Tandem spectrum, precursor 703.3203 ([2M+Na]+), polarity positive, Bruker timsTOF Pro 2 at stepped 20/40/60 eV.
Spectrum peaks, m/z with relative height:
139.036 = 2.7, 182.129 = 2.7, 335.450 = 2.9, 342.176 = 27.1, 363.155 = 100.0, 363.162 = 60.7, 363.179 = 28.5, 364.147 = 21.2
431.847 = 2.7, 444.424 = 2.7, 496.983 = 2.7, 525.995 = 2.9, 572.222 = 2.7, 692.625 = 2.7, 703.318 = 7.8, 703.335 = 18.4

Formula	C17H20N6O2
Fragments	363.155 C17H20N6NaO2+
Smiles	Cc1ccc(-c2cc(C(=O)N3CCn4c(nnc4C(C)C)C3)[nH]n2)o1
